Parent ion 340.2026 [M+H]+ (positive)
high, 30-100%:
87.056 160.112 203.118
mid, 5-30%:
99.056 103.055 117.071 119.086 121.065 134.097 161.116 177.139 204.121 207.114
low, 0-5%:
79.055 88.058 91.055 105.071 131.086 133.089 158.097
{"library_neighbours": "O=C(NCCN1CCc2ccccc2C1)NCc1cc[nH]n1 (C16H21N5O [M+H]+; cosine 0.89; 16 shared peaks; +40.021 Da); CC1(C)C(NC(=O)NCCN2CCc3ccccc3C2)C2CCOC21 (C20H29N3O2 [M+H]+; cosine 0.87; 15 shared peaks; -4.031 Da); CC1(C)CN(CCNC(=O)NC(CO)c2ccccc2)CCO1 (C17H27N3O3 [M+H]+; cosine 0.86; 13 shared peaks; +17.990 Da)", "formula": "C20H25N3O2", "precursor_ion": "C20H26N3O2+", "smiles": "O=C(NCCN1CCc2ccccc2C1)NC(CO)c1ccccc1", "instrument": "Bruker timsTOF Pro 2", "collision_energy": "40 eV", "ccs": "186.2"}
